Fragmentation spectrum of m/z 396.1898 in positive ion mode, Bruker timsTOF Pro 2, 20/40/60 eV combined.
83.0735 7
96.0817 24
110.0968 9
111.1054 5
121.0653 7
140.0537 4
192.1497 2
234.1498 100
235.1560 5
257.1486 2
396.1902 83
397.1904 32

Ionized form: [M+Na]+
Formula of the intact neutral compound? C20H27N3O4
Groups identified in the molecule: methoxy, tertiary amine, benzene ring, piperidine
Best-matching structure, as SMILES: COc1ccccc1OCCN1CCCCC1c1nnc(C2CCCO2)o1
